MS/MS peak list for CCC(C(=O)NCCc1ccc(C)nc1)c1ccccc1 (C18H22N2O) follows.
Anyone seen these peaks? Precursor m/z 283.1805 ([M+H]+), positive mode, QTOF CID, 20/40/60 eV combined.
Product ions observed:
    283.182:1.00 (C18H23N2O+)
    120.082:0.83 (C8H10N+)
    107.074:0.06 (C7H9N+)
    92.051:0.04 (C6H6N+)
    77.040:0.04 (C6H5+)
    91.056:0.04 (C7H7+)
    106.066:0.03 (C7H8N+)
CCS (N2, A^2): 161.6
